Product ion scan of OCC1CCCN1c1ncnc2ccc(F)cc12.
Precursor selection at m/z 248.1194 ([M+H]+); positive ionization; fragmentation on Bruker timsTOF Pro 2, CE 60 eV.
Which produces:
100.019 ; intensité 19 / 120.025 ; intensité 45 / 121.033 ; intensité 46 / 136.045 ; intensité 19 / 147.036 ; intensité 100 = C8H4FN2+ / 149.052 ; intensité 32 = C8H6FN2+ / 161.052 ; intensité 22 = C9H6FN2+ / 164.063 ; intensité 15 = C8H7FN3+ / 176.063 ; intensité 24 = C9H7FN3+ / 188.063 ; intensité 85 = C10H7FN3+
CCS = 152.2
